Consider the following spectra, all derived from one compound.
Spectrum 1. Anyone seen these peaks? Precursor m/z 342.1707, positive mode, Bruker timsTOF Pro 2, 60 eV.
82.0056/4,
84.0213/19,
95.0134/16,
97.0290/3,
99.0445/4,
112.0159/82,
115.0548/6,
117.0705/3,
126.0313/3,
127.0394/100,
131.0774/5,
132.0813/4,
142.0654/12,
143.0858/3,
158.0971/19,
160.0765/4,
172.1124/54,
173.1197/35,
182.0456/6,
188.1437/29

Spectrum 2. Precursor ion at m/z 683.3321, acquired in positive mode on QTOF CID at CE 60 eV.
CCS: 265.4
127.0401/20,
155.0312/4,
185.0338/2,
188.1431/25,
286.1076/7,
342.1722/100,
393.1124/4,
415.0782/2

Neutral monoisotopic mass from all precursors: 341.1634 from 342.1707 as [M+H]+; 341.1624 from 683.3321 as [2M+H]+.
What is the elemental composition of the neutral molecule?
C20H23NO4
Major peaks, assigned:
from the [M+H]+ precursor, 188.1437 C13H18N+; 173.1197 C12H15N+; 172.1124 C12H14N+; 127.0394 C6H7O3+; 112.0159 C5H4O3+
Please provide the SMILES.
COc1coc(C(=O)N2CCc3ccc(C(C)(C)C)cc3C2)cc1=O
Identify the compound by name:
2-(7-tert-butyl-1,2,3,4-tetrahydroisoquinoline-2-carbonyl)-5-methoxy-4H-pyran-4-one
